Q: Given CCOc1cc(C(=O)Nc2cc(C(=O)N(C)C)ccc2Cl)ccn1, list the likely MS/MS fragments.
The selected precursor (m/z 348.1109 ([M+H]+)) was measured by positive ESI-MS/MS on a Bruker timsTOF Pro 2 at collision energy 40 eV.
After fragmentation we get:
91.0179(4) [C6H3O+]; 183.0556(8); 211.0507(28) [C12H7N2O2+]; 212.0454(12); 239.0459(100) [C13H7N2O3+]; 267.0764(6) [C15H11N2O3+]; 275.0219(21) [C13H8ClN2O3+]
